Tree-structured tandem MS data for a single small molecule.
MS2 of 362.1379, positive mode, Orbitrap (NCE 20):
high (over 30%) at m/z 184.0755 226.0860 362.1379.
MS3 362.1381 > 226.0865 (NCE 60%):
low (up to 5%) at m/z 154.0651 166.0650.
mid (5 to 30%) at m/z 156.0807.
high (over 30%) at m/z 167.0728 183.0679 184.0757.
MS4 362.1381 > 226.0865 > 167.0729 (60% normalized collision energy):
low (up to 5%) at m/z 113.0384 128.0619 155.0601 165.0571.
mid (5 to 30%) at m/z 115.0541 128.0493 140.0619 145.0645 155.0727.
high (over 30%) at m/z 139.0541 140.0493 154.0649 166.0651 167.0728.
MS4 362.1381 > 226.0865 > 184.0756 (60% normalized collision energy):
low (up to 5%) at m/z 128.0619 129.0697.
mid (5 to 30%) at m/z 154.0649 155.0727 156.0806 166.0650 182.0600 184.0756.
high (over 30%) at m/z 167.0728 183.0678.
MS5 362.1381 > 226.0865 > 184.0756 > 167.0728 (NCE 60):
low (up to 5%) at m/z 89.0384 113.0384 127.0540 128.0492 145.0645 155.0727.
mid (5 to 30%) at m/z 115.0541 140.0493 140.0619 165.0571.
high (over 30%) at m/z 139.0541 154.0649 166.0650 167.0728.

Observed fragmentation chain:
C22H20NO4+ -(C8H8O2)-> C14H12NO2+ -(C2H3O2)-> C12H9N+
C22H20NO4+ -(C8H8O2)-> C14H12NO2+ -(C2H2O)-> C12H10NO+ -(HO)-> C12H9N+
Question: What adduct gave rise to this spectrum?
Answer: [M+H]+
Question: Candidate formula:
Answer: C22H19NO4
Question: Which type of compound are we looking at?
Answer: Benzene and substituted derivatives / Diphenylmethanes
Question: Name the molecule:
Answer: bisacodyl
Question: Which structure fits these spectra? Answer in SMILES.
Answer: CC(=O)Oc1ccc(C(c2ccc(OC(C)=O)cc2)c2ccccn2)cc1
